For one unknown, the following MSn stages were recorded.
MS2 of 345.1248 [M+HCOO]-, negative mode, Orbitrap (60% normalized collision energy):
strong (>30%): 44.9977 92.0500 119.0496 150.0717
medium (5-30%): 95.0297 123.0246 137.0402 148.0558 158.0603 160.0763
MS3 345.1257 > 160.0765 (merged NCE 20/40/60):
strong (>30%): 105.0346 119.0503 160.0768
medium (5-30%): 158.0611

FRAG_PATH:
C18H18FN2O4- -(C8H8FNO3)-> C10H10NO-
{"formula": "C17H17FN2O2", "smiles": "O=C(Nc1ccccc1)N1CCOC(c2ccc(F)cc2)C1"}
